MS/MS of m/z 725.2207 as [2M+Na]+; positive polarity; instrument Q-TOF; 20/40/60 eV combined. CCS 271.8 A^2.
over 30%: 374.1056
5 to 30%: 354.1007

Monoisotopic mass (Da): 351.1150
What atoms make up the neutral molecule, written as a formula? C17H19ClFN3O2
